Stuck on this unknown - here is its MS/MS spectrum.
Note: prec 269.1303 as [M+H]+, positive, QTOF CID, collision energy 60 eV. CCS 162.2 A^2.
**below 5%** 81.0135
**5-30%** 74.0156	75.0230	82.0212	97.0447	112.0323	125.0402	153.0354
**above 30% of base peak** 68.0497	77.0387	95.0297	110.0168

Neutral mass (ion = [M+H]+): 269.1303 - 1.0073 = 268.1230 Da.
My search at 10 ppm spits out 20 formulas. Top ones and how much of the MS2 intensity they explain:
C13H17FN2O3 +2.6 ppm, 100%
C11H14F2N6 -6.6 ppm, 87%
C16H16N2O2 +6.9 ppm, 71%
C21H16 -8.1 ppm, 55%
Second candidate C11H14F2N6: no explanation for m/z 153.0354. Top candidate C13H17FN2O3: C8H6FO2+.
C13H17FN2O3 explains the most fragment signal, so it is taken as the formula (+2.6 ppm, 6 rings plus double bonds).
Peak-by-peak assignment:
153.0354 C8H6FO2+, loss of C5H12N2O
110.0168 C6H3FO+, loss of C7H15N2O2
95.0297 C6H4F+, loss of C7H14N2O3
77.0387 C6H5+, loss of C7H13FN2O3; phenyl
68.0497 C4H6N+, loss of C9H12FNO3
Candidate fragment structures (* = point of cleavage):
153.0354 *C(=O)c1cccc(OC)c1F
110.0168 *Oc1cccc(*)c1F
95.0297 *c1cccc(*)c1F
68.0497 *C1CNCC1*
Formula C13H17FN2O3 - structure COc1cccc(C(=O)NC2CNCC2OC)c1F.
